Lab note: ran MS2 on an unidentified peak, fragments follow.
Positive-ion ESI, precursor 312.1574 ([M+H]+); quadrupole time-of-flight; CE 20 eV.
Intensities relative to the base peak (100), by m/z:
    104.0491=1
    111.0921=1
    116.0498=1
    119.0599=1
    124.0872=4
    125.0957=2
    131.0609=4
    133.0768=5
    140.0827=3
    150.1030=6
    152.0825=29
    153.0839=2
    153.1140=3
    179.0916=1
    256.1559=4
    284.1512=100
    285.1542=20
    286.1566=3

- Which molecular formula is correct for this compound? C15H17N7O
- Which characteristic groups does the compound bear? amide, benzene ring, pyrazole
- Proposed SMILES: n1c(C)c(NC(=O)Cn2nnc(-c3ccccc3)n2)c(C)n1C
- Title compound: 2-(5-phenyl-2H-1,2,3,4-tetrazol-2-yl)-N-(1,3,5-trimethyl-1H-pyrazol-4-yl)acetamide
